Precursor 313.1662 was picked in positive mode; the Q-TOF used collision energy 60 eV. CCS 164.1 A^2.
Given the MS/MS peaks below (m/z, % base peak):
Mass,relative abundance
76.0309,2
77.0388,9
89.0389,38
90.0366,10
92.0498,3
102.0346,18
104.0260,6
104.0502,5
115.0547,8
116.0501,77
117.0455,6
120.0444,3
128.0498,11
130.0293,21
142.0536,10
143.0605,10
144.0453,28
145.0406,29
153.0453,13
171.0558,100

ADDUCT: [M+H]+
FORMULA: C17H20N4O2
FRAGMENTS: 171.0558 C10H7N2O+, 116.0501 C8H6N+, 89.0389 C7H5+
DIAGNOSTIC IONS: 77.0388 = phenyl
RDBE: 10
GROUPS: amide, benzene ring, piperidine, pyrazole
SMILES: c1ccnn1-c1ccccc1C(=O)NC1CCN(C(C)=O)CC1
NAME: N-(1-acetylpiperidin-4-yl)-2-(1H-pyrazol-1-yl)benzamide
